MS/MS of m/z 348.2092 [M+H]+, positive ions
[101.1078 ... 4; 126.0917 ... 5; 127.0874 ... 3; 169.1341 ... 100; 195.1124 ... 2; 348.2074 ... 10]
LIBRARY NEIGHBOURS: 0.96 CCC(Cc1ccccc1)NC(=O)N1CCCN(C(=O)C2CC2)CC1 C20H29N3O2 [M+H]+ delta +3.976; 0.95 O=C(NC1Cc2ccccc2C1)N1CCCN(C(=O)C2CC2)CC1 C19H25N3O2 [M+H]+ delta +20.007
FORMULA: C19H26FN3O2
FRAGMENTS: 169.1341 C9H17N2O+; 127.0874 C6H11N2O+; 126.0917 C7H12NO+; 101.1078 C5H13N2+
SMILES: CC(Cc1ccccc1F)NC(=O)N1CCCN(C(=O)C2CC2)CC1
INSTRUMENT: Bruker timsTOF Pro 2
COLLISION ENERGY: 20 eV
CCS: 174.0
